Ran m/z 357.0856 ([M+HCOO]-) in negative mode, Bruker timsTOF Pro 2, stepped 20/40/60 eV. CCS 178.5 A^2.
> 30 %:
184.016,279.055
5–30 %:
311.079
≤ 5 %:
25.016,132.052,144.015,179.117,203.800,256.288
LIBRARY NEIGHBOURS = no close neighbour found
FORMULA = C14H17ClN2O4
SMILES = C(=O)(c1ccc(Cl)c(OC)c1)N1CC(OC)CC1C(N)=O
